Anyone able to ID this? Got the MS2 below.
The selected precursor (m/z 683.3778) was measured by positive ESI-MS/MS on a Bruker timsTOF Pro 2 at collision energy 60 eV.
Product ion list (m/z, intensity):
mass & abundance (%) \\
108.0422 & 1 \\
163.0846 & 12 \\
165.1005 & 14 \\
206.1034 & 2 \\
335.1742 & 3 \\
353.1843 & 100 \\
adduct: [2M+Na]+
precursor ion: C38H52N4NaO6+
fragments: 353.1843 C19H26N2NaO3+; 165.1005 C7H14N2NaO+; 163.0846 C7H12N2NaO+
formula: C19H26N2O3
groups: amide, benzene ring, piperidine
smiles: CNC(=O)C1CCCCN1C(=O)COc1ccc2c(c1)CCCC2
